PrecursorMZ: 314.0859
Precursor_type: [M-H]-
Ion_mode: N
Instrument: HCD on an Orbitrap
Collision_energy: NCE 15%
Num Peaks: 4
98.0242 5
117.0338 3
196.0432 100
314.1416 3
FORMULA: C17H17NO3S
PRECURSOR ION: C17H16NO3S-
SMILES: CC(O)(CNC(=O)Cc1ccsc1)c1cc2ccccc2o1
